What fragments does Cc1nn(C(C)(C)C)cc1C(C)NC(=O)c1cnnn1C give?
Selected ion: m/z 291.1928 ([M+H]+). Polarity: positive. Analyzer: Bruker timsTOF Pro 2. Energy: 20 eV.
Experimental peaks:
>30%: 235.1312, 109.0766
5-30%: 153.0778, 127.0621
Ion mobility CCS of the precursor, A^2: 176.4
